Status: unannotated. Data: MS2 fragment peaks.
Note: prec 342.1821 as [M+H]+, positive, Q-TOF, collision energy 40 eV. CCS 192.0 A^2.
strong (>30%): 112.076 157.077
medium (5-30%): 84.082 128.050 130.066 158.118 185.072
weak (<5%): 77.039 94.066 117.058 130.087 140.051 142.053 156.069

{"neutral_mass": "341.1739", "precursor_ion": "C19H24N3O3+", "formula": "C19H23N3O3", "rdbe": "10", "groups": "ester; amide; benzene ring; piperidine; pyrazole", "smiles": "CCOC(=O)C1CCN(C(=O)Cc2cnn(-c3ccccc3)c2)CC1", "name": "ethyl 1-[2-(1-phenyl-1H-pyrazol-4-yl)acetyl]piperidine-4-carboxylate"}
